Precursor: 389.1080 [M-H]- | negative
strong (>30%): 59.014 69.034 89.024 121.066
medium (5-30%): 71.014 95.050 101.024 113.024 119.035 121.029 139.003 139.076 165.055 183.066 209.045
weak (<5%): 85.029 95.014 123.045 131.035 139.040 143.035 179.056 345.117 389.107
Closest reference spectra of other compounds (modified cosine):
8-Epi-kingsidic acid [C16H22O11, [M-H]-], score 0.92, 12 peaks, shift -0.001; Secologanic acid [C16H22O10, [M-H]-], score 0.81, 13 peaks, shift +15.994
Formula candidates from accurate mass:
C10H23FN6O5S2 (-0.7 ppm), C16H22O11 (-2.4 ppm), C13H22F3N2O6P (-3.8 ppm); 78 CHNOPSFCl formulas within 5 ppm
Formula:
C16H22O11
Which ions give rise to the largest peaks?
121.066 C8H9O-, 69.034 C4H5O-, 59.014 C2H3O2-
Chemotaxonomic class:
Terpene glycosides
Biosynthetic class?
Terpenoids; Monoterpenoids; Secoiridoid monoterpenoids
Library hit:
Secologanoside
Output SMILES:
C=CC1C(OC2OC(CO)C(O)C(O)C2O)OC=C(C(=O)O)C1CC(=O)O
Occurrence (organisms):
Sinoadina racemosa, Poraqueiba guianensis, Olea europaea, Lonicera japonica and others
Which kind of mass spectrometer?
Orbitrap ID-X
Which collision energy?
NCE 30
